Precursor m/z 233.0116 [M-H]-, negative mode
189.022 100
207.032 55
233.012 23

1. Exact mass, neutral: 234.0196
2. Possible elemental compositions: C5H8F2O8 (+0.7 ppm), C9H11FO2S2 (+1.8 ppm), C6H12F2O3S2 (-3.1 ppm), C11H7ClN2O2 (-3.1 ppm); 11 CHNOPSFCl formulas within 5 ppm
3. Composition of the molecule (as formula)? C11H7ClN2O2
4. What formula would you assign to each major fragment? 189.022 C10H6ClN2-
5. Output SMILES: c1(C(=O)O)cnc(-c2ccccc2Cl)nc1
6. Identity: 2-(2-CHLOROPHENYL)PYRIMIDINE-5-CARBOXYLIC ACID
7. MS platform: Orbitrap ID-X
8. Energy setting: 15% (normalized)
